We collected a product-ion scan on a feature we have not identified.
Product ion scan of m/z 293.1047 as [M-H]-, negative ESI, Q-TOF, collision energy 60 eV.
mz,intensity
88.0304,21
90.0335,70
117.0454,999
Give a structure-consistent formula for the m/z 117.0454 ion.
C7H5N2-
m/z 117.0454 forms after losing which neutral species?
C9H8N2O2
Predicted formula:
C16H14N4O2
RDBE:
12
Annotated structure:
NC(=O)Cc1ccc(NC(=O)c2n[nH]c3ccccc23)cc1
